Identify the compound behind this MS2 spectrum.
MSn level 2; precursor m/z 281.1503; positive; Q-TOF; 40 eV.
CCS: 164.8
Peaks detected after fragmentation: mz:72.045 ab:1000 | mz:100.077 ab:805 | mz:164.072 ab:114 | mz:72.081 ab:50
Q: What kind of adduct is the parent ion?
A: [M+H]+
Q: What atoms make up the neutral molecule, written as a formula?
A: C14H20N2O4
Q: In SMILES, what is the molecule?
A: CN(C)C(=O)CCOC(=O)c1noc2c1CCCCC2
